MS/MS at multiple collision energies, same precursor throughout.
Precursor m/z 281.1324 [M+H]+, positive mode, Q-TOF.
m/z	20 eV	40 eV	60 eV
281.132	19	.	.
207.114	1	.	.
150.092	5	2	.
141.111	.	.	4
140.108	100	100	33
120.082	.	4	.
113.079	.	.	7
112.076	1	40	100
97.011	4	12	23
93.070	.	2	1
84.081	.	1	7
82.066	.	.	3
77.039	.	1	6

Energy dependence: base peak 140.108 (C8H14NO+) at low CE -> 112.076 (C6H10NO+) at high CE.
Q: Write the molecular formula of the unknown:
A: C14H20N2O2S
Q: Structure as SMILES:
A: O=C(NCc1cccs1)C1(N2CCOCC2)CCC1
